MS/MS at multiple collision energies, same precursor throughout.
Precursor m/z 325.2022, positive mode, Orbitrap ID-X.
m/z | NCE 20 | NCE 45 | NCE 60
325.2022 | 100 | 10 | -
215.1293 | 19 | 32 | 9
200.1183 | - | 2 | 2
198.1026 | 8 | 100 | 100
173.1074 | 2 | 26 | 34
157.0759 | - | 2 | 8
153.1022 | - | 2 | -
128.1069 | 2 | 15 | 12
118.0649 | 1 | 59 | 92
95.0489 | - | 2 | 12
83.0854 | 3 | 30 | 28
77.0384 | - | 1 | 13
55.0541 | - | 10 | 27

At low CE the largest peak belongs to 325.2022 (C19H25N4O+); by high CE, 198.1026 (C12H12N3+) is largest.
Adduct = [M+H]+
Formula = C19H24N4O
Smiles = Cc1nn(-c2ccccc2)c(C)c1C=NNC(=O)C1CCCCC1
